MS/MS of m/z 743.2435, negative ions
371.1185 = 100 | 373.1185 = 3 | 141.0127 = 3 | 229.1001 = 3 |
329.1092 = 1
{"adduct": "[2M-H]-", "formula": "C18H20N4O3S", "smiles": "N(C(C)=O)c1nc(C(=O)Nc2cc(C(=O)NCC3CC3)ccc2C)cs1", "instrument": "Bruker timsTOF Pro 2", "collision_energy": "40 eV", "ccs": "265.1"}
